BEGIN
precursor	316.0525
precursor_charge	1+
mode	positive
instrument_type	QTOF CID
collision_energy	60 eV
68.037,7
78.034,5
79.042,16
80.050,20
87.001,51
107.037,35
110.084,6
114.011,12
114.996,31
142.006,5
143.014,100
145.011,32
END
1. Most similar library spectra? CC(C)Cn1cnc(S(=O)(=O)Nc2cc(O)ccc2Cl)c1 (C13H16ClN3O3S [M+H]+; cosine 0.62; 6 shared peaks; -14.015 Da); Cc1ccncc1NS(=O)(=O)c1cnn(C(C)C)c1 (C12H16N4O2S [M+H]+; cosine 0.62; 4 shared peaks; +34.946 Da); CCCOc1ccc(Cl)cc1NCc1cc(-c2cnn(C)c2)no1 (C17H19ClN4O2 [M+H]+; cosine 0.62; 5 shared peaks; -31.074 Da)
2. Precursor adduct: [M+H]+
3. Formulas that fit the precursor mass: C12H14ClN3O3S (+2.5 ppm), C18H9N3OS (-4.5 ppm), C9H12ClF2N3O5 (+5.9 ppm), C6H14F4N3O3PS (+7.2 ppm); 70 CHNOPSFCl formulas within 10 ppm
4. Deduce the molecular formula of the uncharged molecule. C12H14ClN3O3S
5. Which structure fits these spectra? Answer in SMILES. CC(C)n1cnc(S(=O)(=O)Nc2c(O)cccc2Cl)c1
6. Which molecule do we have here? N-(2-chloro-6-hydroxyphenyl)-1-(propan-2-yl)-1H-imidazole-4-sulfonamide
